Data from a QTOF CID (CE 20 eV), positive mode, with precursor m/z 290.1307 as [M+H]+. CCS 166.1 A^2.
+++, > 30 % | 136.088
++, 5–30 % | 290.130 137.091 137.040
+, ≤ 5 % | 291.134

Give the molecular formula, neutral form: C15H16FN3O2
Which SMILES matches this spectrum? Cc1ccc(C(=O)OCc2nnc(C)n2C2CC2)c(F)c1
